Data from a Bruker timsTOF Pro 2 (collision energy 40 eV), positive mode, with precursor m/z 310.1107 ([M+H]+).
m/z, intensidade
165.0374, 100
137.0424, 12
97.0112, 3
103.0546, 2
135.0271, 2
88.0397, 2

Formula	C15H19NO4S
Smiles	O=C(O)CC1CN(C(=O)c2csc3c2CCCC3)CCO1
